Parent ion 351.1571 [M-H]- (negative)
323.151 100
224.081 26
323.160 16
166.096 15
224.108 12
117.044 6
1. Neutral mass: 352.1648
2. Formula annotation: C18H20N6O2
3. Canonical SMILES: COC1CC(c2ncc[nH]2)N(C(=O)c2cn(-c3ccccc3C)nn2)C1
4. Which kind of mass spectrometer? Bruker timsTOF Pro 2
5. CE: 20 eV
6. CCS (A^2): 185.5
